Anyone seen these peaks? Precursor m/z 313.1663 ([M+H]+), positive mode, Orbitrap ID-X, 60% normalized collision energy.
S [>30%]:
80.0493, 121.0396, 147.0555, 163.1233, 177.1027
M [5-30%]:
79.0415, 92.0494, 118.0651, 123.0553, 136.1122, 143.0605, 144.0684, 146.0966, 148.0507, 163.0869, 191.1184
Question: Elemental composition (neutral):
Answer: C17H20N4O2
Question: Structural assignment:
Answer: CCN(CC)c1ccc(C=NNC(=O)c2ccncc2)c(O)c1
Question: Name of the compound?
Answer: 5-(diethylammonio)-2-{(E)-[2-(pyridin-4-ylcarbonyl)hydrazinylidene]methyl}phenolate
